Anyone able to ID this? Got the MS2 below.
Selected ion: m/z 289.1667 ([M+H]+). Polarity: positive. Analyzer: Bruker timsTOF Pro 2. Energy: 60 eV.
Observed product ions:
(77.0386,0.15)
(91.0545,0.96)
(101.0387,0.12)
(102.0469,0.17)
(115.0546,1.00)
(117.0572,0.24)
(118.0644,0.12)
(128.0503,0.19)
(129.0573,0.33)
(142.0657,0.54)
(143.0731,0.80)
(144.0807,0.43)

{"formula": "C15H20N4O2", "smiles": "Cc1ccccc1-n1cc(CN2CC(O)CC2CO)nn1"}
